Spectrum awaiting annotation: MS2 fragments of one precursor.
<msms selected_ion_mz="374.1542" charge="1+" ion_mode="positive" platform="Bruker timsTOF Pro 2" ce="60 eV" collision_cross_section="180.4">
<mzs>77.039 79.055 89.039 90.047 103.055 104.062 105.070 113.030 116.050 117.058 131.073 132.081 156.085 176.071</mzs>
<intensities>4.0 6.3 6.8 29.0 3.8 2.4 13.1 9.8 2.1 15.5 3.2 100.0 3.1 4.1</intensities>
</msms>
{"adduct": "[M+H]+", "formula": "C19H23N3O3S", "smiles": "Cc1nc(CC(C)C)c(C(=O)NCc2ccc(N3CCOC3=O)cc2)s1"}
